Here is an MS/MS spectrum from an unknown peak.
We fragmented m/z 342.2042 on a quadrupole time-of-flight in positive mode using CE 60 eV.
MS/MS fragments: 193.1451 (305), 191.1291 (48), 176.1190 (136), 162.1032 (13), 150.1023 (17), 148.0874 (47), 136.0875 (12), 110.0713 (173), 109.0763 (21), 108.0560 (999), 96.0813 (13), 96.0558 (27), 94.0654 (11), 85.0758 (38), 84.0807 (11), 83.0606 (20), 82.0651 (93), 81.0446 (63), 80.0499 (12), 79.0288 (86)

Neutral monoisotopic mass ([M+H]+): 342.2042 - 1.0073 = 341.1969 Da
formula_candidates=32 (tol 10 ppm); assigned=C17H23N7O; error=+1.5 ppm; rdbe=10
Product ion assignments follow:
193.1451 C10H17N4+, loss of C7H7N3O
176.1190 C10H14N3+, loss of C7H10N4O
110.0713 C5H8N3+, loss of C12H16N4O
108.0560 C5H6N3+, loss of C12H18N4O
82.0651 C5H8N+, loss of C12H16N6O
81.0446 C4H5N2+, loss of C13H19N5O
79.0288 C4H3N2+, loss of C13H21N5O
Which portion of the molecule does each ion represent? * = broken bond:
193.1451 *N1CCC(c2nnc3n2CCC3)CC1
176.1190 *CCC(CC*)c1nnc2n1CCC2
82.0651 *C1CCN(*)CC1
81.0446 *c1ncccn1
Annotation: O=C(CCNc1ncccn1)N1CCC(c2nnc3n2CCC3)CC1, C17H23N7O
